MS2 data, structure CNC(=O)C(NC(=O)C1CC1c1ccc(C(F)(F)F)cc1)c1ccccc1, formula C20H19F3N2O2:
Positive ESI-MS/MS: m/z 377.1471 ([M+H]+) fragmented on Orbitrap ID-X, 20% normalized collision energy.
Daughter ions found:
        mz  rel. int.        Ion
  106.0650        100     C7H8N+
  318.1103         66 C18H15F3NO+
  213.0524         11  C11H8F3O+
  346.1050          7 C19H15F3NO2+
  165.1022          2  C9H13N2O+
